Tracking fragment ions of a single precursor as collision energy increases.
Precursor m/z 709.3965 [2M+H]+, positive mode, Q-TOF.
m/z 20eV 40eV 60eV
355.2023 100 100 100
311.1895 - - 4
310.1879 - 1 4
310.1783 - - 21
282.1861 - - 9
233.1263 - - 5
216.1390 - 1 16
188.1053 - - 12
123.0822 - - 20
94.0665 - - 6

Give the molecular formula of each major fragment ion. 355.2023 C21H27N2O3+, 310.1783 C20H24NO2+, 216.1390 C14H18NO+, 188.1053 C12H14NO+, 123.0822 C8H11O+. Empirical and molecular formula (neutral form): C21H26N2O3. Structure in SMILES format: C(=O)(Nc1ccc(C2(CC)CCC(=O)NC2=O)cc1)C1C2CCCCC21.
